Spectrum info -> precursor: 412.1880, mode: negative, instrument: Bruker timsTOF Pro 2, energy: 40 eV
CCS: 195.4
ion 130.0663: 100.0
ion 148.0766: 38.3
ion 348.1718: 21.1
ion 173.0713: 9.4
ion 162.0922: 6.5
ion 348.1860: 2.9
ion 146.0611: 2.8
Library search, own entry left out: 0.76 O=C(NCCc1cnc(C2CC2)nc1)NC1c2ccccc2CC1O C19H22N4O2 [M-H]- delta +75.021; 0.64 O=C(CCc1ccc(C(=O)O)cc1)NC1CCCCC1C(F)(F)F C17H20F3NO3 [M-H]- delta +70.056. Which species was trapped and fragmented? [M+HCOO]-. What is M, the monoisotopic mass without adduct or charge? 367.1896. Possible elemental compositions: C12H27FN7O3P (+0.3 ppm), C21H25N3O3 (+0.6 ppm), C21H28ClF2N (+5.3 ppm); 47 CHNOPSFCl formulas within 10 ppm. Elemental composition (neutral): C21H25N3O3. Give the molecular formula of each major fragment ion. 348.1718 C21H22N3O2-; 148.0766 C9H10NO-; 130.0663 C9H8N-. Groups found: amide, alcohol, urea, benzene ring. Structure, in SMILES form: CN(C)C(=O)c1cccc(CCNC(=O)NC2c3ccccc3CC2O)c1.
